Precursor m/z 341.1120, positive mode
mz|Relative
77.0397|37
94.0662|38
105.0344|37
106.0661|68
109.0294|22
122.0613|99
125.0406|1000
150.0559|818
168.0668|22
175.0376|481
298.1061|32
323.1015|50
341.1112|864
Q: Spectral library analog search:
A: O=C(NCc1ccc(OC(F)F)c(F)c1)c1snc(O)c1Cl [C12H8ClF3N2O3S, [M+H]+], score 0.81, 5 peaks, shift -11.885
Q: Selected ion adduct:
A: [M+H]+
Q: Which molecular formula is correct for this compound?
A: C16H15F3N2O3
Q: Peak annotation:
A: 323.1015 C16H14F3N2O2+, 175.0376 C8H6F3O+
Q: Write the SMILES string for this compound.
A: Cc1cc(=O)c(C(=O)NCc2ccc(OC(F)F)c(F)c2)cn1C
Q: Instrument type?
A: Bruker timsTOF Pro 2
Q: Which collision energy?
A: stepped 20/40/60 eV
Q: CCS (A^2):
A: 181.2
